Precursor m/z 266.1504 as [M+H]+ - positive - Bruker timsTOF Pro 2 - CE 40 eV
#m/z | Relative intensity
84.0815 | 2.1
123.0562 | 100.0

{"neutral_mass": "265.1426", "formula": "C13H19N3O3", "smiles": "Cc1cc(C(=O)N2CCCCC2CC(=O)O)nn1C"}
